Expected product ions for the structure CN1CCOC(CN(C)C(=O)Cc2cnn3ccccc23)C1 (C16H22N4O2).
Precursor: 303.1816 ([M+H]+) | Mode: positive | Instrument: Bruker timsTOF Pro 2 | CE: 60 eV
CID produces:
78.034 / 20.1
104.050 / 68.3
114.092 / 3.8
131.061 / 100.0
CCS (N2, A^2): 165.6
